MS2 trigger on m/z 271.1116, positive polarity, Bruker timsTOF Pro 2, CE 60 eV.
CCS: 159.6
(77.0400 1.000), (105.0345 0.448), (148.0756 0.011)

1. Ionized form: [M+H]+
2. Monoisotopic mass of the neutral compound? 270.1038
3. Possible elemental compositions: C10H12F2N6O (+1.0 ppm), C12H18N2O3S (+1.9 ppm), C9H17ClF2N4O (-5.8 ppm), C8H18N2O8 (-7.4 ppm); 27 CHNOPSFCl formulas within 10 ppm
4. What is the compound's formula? C12H18N2O3S
5. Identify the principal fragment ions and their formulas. 105.0345 C7H5O+; 77.0400 C6H5+
6. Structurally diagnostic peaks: 105.0345 = benzoyl, 77.0400 = phenyl
7. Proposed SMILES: CC(C)S(=O)(=O)NCCNC(=O)c1ccccc1
8. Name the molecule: N-[2-(propane-2-sulfonamido)ethyl]benzamide
